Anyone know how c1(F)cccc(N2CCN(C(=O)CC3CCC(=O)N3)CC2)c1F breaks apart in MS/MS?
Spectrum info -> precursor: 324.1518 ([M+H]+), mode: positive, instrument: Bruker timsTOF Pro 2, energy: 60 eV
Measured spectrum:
Ion m/z	84.045	109.045	127.036	136.056	140.031	154.047	156.062	199.105
RelativeIntensity	0.55	0.19	0.05	0.12	0.06	0.08	1.00	0.08
annotation	C4H6NO+	C7H6F+	C7H5F2+	C8H7FN+	C7H4F2N+	C8H6F2N+	C8H8F2N+	C10H13F2N2+
CCS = 166.6
